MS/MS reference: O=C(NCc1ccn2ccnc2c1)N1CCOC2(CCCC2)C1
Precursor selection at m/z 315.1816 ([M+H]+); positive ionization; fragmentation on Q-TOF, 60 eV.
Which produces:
Mass|Int.
118.0534|2
131.0612|9
132.0688|100
146.0720|3
174.0670|60
CCS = 182.3
